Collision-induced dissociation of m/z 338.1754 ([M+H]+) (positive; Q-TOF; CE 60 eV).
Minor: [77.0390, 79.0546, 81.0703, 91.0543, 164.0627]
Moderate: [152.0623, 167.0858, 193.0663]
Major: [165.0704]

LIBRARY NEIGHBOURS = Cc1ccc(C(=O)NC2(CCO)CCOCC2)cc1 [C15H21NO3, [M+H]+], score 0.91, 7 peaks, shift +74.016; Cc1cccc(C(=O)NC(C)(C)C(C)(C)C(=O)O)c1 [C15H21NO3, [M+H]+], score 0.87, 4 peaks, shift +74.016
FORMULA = C21H23NO3
FRAGMENTS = 193.0663 C14H9O+, 167.0858 C13H11+, 165.0704 C13H9+
RDBE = 11
SMILES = O=C(NC1(CCO)CCOCC1)c1ccc2c(c1)Cc1ccccc1-2
